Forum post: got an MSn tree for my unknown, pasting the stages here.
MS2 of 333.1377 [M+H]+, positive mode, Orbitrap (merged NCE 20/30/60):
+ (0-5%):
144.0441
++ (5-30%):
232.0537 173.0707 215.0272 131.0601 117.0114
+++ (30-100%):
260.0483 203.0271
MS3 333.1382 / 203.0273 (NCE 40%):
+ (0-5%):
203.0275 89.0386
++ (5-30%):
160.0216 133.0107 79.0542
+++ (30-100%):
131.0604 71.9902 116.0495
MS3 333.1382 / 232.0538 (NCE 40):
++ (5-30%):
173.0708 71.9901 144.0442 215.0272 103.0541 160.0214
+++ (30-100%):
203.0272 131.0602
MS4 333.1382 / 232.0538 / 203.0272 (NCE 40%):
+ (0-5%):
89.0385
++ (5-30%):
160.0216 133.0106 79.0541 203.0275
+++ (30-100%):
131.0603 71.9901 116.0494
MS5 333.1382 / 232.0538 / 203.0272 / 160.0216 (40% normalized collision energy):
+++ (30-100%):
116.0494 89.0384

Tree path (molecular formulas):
C16H21N4O2S+, minus C6H14N2O gives C10H7N2OS+
C16H21N4O2S+, minus C5H11NO gives C11H10N3OS+, minus CH3N gives C10H7N2OS+, minus CHNO gives C9H6NS+
- State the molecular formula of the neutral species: C16H20N4O2S
- Compound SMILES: CC(C)(C)NC(=O)CSc1nc(=O)c(-c2ccccc2)c(N)[nH]1
